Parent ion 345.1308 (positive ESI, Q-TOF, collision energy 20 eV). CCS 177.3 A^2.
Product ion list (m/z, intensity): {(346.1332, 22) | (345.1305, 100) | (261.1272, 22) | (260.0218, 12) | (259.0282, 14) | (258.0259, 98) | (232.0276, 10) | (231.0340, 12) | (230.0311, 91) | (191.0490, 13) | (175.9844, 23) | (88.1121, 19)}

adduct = [M+H]+
formula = C15H24N2O3S2
smiles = S(=O)(=O)(c1cccs1)N1CCC(C(=O)NC(CC)CC)CC1
